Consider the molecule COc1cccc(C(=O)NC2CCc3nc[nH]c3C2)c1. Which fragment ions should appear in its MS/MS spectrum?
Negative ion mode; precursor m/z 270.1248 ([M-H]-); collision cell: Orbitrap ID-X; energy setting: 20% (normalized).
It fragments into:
Strong [>30%] at m/z 270.1241 [C15H16N3O2-].
Medium [5-30%] at m/z 150.0553 [C8H8NO2-].
